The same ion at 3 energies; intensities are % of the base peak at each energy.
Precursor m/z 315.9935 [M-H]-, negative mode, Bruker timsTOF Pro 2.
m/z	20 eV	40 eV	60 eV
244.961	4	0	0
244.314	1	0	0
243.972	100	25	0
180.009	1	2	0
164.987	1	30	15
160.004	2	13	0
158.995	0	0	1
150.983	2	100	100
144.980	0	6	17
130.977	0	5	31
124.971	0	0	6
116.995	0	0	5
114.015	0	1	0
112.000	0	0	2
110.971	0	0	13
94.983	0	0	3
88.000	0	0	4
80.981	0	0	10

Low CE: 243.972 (C6H5F3NO2S2-) most intense. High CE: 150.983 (C5H2F3S-) most intense.
Assigned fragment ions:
243.972 C6H5F3NO2S2-; 150.983 C5H2F3S-; 130.977 C5HF2S-; 110.971 C5FS-
Determine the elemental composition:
C9H10F3NO4S2
SMILES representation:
c1cc(C(F)(F)F)sc1S(=O)(=O)N(C)CCC(=O)O
